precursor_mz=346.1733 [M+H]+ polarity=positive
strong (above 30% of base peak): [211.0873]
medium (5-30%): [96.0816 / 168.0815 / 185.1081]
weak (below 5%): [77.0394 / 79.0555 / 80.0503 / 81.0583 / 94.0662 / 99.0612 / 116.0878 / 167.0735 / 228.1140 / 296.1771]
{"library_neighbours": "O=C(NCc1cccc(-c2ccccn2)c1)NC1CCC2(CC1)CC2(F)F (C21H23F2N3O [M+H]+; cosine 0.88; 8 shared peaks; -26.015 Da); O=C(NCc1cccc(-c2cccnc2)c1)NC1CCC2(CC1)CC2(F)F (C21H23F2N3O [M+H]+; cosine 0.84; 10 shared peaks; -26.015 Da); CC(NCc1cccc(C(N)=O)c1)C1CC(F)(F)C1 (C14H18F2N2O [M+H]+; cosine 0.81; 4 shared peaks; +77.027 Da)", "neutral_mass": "345.1653", "candidate_formulas": "C19H21F2N3O (+2.2 ppm), C13H23F4N3O3 (-4.4 ppm), C14H21F6N3 (+6.0 ppm), C10H27N5O6S (-6.3 ppm), C14H30ClFNO3P (+7.1 ppm); 44 CHNOPSFCl formulas within 10 ppm", "formula": "C19H21F2N3O", "fragments": "296.1771 C18H22N3O+; 228.1140 C13H14N3O+; 211.0873 C13H11N2O+; 167.0735 C12H9N+; 96.0816 C6H10N+", "smiles": "CC1(C)C(CNC(=O)NCc2cccc(-c3cccnc3)c2)C1(F)F", "instrument": "Bruker timsTOF Pro 2", "collision_energy": "40 eV", "ccs": "180.1"}
